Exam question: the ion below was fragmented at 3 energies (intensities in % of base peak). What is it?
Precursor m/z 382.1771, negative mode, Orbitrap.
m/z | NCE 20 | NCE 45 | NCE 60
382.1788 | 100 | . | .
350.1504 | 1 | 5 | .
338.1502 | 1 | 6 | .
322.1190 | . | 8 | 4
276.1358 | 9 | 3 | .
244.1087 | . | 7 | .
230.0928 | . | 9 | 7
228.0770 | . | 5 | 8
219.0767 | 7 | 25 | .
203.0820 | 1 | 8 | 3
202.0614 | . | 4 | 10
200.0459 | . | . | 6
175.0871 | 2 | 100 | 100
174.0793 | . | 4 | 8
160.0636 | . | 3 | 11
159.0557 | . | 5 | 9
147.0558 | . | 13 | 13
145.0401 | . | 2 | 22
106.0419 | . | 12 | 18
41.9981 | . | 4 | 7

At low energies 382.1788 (C21H24N3O4-) dominates the spectrum; 175.0871 (C10H11N2O-) does so at high energies.
1. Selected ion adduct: [M-H]-
2. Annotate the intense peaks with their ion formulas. 219.0767 C11H11N2O3-; 175.0871 C10H11N2O-; 160.0636 C9H8N2O-; 147.0558 C8H7N2O-; 145.0401 C8H5N2O-
3. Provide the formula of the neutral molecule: C21H25N3O4
4. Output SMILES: COc1ccccc1CN(CCO)C(=O)c1ccc2c(c1)NC(=O)C(C)N2C
